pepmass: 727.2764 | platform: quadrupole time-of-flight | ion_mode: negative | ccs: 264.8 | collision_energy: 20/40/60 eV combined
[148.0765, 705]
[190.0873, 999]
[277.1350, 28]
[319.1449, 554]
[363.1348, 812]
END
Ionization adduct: [2M-H]-. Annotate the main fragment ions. 363.1348 C21H19N2O4-; 319.1449 C20H19N2O2-; 190.0873 C11H12NO2-; 148.0765 C9H10NO-. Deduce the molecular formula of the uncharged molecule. C21H20N2O4. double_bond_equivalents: 13. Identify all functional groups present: carboxylic acid; amide; benzene ring. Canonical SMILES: CC(=O)N1C=Cc2ccccc2C1CC(=O)NC(C(=O)O)c1ccccc1.
